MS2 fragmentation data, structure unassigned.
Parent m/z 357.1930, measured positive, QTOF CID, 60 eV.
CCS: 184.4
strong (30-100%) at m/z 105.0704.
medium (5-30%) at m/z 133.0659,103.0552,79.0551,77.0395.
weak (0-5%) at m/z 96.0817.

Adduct [M+H]+ -> M = 357.1930 - 1.0073 = 356.1857 Da
formula_candidates=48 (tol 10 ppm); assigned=C19H24N4O3; error=+2.5 ppm; rdbe=10
Can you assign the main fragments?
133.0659 C9H9O+, loss of C10H16N4O2
105.0704 C8H9+, loss of C11H16N4O3
103.0552 C8H7+, loss of C11H18N4O3
79.0551 C6H7+, loss of C13H18N4O3
77.0395 C6H5+, loss of C13H20N4O3; phenyl
Possible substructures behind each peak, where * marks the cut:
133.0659 *C(=O)c1cc(C)ccc1C
105.0704 *c1cc(C)ccc1C
103.0552 *c1cc(C)ccc1C
Compound: n1oc(CN2CCCCC(NC(=O)c3cc(C)ccc3C)C2=O)nc1C; Formula: C19H24N4O3
